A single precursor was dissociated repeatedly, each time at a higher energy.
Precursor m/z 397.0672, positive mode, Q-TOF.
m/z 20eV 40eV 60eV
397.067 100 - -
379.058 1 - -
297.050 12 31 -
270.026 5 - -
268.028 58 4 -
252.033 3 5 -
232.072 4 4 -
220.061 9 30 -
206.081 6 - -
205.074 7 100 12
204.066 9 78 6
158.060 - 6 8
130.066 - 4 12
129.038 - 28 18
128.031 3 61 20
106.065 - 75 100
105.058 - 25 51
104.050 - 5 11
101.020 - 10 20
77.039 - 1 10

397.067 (C17H15F2N2O5S+) dominates at low energy and 106.065 (C7H8N+) at high energy.
adduct: [M+H]+
fragments: 297.050 C13H11F2N2O2S+, 268.028 C11H10NO5S+, 128.031 C6H4F2N+, 106.065 C7H8N+, 105.058 C7H7N+, 104.050 C7H6N+
formula: C17H14F2N2O5S
smiles: O=C(O)C1CC(=O)N(c2ccc(S(=O)(=O)Nc3ccc(F)cc3F)cc2)C1
